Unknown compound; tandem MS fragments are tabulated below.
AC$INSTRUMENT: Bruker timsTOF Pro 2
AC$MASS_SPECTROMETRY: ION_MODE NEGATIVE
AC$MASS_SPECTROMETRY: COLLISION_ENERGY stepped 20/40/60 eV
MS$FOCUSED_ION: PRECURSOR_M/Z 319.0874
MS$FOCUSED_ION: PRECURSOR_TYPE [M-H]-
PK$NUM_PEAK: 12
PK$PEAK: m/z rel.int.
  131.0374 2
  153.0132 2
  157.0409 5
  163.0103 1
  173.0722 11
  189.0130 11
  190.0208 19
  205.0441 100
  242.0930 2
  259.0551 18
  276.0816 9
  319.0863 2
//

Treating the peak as [M-H]- leaves a neutral of 319.0874 + 1.0073 = 320.0947 Da.
We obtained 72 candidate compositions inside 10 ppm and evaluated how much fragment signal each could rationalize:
C12H10F2N8O +0.4 ppm, 99%
C14H16N4O3S +1.1 ppm, 100%
C10H15F2N6O2P -4.8 ppm, 100%
Both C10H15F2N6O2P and C14H16N4O3S rationalize the MS/MS pattern to the same extent, and the correct formula is C14H16N4O3S (+1.1 ppm, RDBE 9).
Can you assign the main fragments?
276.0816 C13H14N3O2S-, loss of isocyanic acid (CHNO)
259.0551 C13H11N2O2S-, loss of CH4N2O
205.0441 C10H9N2OS-, loss of C4H6N2O2
190.0208 C9H6N2OS-, loss of C5H9N2O2
189.0130 C9H5N2OS-, loss of C5H10N2O2
173.0722 C10H9N2O-, loss of C4H6N2O2S
157.0409 C9H5N2O-, loss of C5H10N2O2S
The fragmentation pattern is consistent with COc1cccc(-n2ccnc2SCCC(=O)NC(N)=O)c1, formula C14H16N4O3S.
